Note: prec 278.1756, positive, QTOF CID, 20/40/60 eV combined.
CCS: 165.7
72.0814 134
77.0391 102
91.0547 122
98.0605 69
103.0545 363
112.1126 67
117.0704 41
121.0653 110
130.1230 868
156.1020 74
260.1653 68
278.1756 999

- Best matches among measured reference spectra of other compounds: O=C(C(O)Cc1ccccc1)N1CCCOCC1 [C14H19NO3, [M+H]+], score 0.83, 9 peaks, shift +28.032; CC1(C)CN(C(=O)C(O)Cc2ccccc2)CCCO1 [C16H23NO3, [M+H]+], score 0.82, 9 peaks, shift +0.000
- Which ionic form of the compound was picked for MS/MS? [M+H]+
- Possible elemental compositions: C16H23NO3 (+1.9 ppm), C13H24FNO4 (-2.2 ppm), C14H25F2NS (+2.7 ppm), C11H24ClN5O (+5.0 ppm), C9H20FN7O2 (+7.5 ppm); 8 CHNOPSFCl formulas within 10 ppm
- what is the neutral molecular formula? C16H23NO3
- Which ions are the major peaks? 130.1230 C7H16NO+; 121.0653 C8H9O+; 103.0545 C8H7+; 91.0547 C7H7+; 72.0814 C4H10N+
- Connectivity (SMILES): CC1COC(C)(C)CN1C(=O)C(O)Cc1ccccc1
